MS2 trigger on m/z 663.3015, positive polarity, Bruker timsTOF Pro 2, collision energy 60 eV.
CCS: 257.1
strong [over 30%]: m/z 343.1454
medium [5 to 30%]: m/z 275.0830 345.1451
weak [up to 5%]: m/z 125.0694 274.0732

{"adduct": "[2M+Na]+", "formula": "C17H24N2O2S", "precursor_ion": "C34H48N4NaO4S2+", "smiles": "CC(=O)NCCNC(=O)c1cc(C)ccc1SC1CCCC1"}
